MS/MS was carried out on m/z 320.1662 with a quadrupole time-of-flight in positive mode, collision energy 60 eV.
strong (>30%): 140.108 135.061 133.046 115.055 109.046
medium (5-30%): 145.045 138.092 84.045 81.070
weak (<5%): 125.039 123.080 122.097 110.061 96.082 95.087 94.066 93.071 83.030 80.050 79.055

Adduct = [M+H]+
Neutral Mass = 319.1584
Precursor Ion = C18H23FNO3+
Diagnostic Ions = 109.046 = fluorobenzyl
Formula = C18H22FNO3
Rdbe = 8
Smiles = Fc1ccc(C=CCC(=O)N2CCCCC2CCC(=O)O)cc1
